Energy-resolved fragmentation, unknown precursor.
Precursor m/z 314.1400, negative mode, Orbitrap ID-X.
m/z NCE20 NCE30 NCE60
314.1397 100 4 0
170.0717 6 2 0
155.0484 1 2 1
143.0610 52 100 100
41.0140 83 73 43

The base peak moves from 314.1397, C19H16N5-, at the lowest energy to 143.0610, C9H7N2-, at the highest.
1. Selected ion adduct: [M-H]-
2. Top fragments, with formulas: 143.0610 C9H7N2-, 41.0140 CHN2-
3. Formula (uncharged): C19H17N5
4. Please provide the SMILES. CC(N=C(NC#N)Nc1cccc2ncccc12)c1ccccc1
